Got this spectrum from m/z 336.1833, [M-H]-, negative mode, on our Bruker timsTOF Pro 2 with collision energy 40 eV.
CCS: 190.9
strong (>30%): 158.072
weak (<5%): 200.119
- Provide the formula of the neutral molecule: C19H23N5O
- Give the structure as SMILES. CC(C)n1nc(-c2ccccc2)cc1NC(=O)N(CCC#N)C1CC1
